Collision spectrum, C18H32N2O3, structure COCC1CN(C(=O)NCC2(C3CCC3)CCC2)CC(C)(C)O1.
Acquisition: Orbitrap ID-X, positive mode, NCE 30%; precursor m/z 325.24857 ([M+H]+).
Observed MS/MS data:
#mass/charge|norm. int.
84.08053|0.054
86.09615|0.158
88.07542|0.069
128.10683|0.051
136.05055|0.050
160.13321|1.000
190.15929|0.054
325.24971|0.054
